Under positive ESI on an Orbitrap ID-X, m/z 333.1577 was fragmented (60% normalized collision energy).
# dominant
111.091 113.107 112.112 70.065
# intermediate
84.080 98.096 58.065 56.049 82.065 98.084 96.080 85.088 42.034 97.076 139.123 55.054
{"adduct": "[M+H]+", "formula": "C13H24N4O4S", "smiles": "Cc1onc(N)c1S(=O)(=O)N1CCN(CC(C)(C)O)C(C)C1"}
